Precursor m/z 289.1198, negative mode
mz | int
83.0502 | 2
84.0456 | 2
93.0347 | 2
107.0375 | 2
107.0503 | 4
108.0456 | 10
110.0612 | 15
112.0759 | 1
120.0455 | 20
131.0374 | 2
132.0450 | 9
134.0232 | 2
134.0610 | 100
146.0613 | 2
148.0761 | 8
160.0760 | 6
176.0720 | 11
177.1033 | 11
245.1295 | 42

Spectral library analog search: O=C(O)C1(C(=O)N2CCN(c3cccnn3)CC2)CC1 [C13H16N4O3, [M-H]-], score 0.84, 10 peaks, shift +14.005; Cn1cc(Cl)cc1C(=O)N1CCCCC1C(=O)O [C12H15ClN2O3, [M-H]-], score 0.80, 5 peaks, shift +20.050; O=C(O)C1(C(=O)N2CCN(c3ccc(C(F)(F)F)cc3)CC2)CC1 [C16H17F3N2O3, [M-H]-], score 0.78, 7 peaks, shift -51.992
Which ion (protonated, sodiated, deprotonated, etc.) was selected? [M-H]-
What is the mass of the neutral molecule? 290.1267
Formula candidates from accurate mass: C15H18N2O4 (+1.4 ppm), C16H19FN2S (+6.1 ppm), C9H20F2N2O6 (-6.4 ppm), C13H15FN6O (-7.1 ppm), C15H21ClF2O (+7.5 ppm); 28 CHNOPSFCl formulas within 10 ppm
What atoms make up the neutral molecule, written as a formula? C15H18N2O4
What's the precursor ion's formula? C15H17N2O4-
Note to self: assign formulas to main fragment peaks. 245.1295 C14H17N2O2-; 177.1033 C10H13N2O-; 176.0720 C10H10NO2-; 134.0610 C8H8NO-; 132.0450 C8H6NO-; 120.0455 C7H6NO-; 110.0612 C6H8NO-; 108.0456 C6H6NO-
Losses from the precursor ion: CO2 (carbon dioxide) to 245.1295
Name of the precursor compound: 1-[4-(3-hydroxyphenyl)piperazine-1-carbonyl]cyclopropane-1-carboxylic acid
Elucidated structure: c1(O)cccc(N2CCN(C(=O)C3(C(=O)O)CC3)CC2)c1
Which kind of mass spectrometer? Bruker timsTOF Pro 2
Energy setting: 40 eV
CCS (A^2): 164.5
